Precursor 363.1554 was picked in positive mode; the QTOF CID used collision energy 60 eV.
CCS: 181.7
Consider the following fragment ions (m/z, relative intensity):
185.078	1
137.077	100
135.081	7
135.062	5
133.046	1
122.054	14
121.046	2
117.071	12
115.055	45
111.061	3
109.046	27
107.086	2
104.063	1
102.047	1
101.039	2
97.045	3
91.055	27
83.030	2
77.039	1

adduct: [M+H]+
candidate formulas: C16H24F2N2O3S (+1.5 ppm), C14H26F3O5P (+3.1 ppm), C13H23ClN6O4 (+3.3 ppm), C22H22N2OS (+7.8 ppm); 90 CHNOPSFCl formulas within 10 ppm
formula: C16H24F2N2O3S
precursor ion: C16H25F2N2O3S+
smiles: Cc1cc(CN2CCC(S(=O)(=O)NCC)C2)c(OC(F)F)cc1C
